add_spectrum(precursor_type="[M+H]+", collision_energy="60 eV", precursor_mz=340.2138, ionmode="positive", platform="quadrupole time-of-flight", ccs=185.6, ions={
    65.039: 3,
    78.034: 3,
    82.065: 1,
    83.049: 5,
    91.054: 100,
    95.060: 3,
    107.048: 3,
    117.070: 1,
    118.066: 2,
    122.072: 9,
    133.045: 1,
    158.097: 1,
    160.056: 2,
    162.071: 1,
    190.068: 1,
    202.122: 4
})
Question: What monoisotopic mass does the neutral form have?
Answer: 339.2059
Question: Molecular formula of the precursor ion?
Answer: C19H26N5O+
Question: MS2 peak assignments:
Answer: 202.122 C13H16NO+, 122.072 C6H8N3+, 107.048 C7H7O+, 91.054 C7H7+, 83.049 C5H7O+
Question: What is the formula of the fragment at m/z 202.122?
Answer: C13H16NO+
Question: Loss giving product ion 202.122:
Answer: C6H10N4
Question: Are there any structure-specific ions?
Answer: 91.054 = benzyl/tropylium
Question: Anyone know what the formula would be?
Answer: C19H25N5O
Question: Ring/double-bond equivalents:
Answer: 10
Question: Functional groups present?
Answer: amide, tertiary amine, benzene ring, pyrrolidine
Question: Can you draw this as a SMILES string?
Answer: CC1CN(Cc2ccccc2)CC1C(=O)NC1(c2nnc[nH]2)CCC1
